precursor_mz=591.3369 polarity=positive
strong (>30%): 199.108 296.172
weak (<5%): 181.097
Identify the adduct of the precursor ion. [2M+H]+. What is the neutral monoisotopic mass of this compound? 295.1644. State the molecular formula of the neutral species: C13H21N5O3. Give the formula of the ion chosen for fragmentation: C26H43N10O6+. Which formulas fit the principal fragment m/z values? 296.172 C13H22N5O3+; 199.108 C9H15N2O3+. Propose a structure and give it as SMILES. CCc1nncn1CCNC(=O)NC1CCC(C(=O)O)C1. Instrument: Bruker timsTOF Pro 2. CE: 40 eV. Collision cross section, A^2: 225.7.
